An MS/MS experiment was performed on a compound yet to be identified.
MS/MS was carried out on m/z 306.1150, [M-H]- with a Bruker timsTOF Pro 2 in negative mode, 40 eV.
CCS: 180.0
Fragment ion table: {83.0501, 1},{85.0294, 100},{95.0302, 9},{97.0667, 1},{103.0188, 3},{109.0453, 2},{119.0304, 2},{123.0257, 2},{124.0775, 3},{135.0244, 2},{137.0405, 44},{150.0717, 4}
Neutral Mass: 307.1220
Precursor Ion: C16H17FNO4-
Fragments: 150.0717 C9H9FN-; 137.0405 C8H6FO-; 95.0302 C6H4F-; 85.0294 C4H5O2-
Formula: C16H18FNO4
Rdbe: 8
Groups: carboxylic acid; amide; benzene ring; morpholine; aryl fluoride
Smiles: CC1CN(C(=O)C2CC2C(=O)O)CC(c2ccc(F)cc2)O1
